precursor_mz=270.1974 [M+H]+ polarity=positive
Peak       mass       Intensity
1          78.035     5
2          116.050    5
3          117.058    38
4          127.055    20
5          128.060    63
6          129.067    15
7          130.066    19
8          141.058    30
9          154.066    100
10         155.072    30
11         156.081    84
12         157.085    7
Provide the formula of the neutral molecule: C17H23N3. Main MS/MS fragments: 156.081 C11H10N+, 154.066 C11H8N+, 141.058 C10H7N+. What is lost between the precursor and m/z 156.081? C6H14N2. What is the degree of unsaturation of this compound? 8. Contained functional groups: primary amine, tertiary amine, benzene ring, pyridine, pyrrolidine. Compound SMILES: Cc1cc(CN2CC(C)C(CN)C2)cc2cccnc12. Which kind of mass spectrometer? Bruker timsTOF Pro 2. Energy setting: 60 eV.
